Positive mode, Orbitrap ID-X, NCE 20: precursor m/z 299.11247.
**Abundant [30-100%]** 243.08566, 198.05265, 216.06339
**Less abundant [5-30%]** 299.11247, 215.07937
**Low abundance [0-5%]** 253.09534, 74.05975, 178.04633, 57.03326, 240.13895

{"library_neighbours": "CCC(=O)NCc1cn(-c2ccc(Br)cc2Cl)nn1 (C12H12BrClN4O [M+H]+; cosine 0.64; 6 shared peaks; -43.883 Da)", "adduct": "[M+H]+", "neutral_mass": "298.1041", "formula": "C13H13F3N4O", "groups": "amide; benzene ring; trifluoromethyl", "smiles": "CCC(=O)NCc1cn(-c2cccc(C(F)(F)F)c2)nn1"}
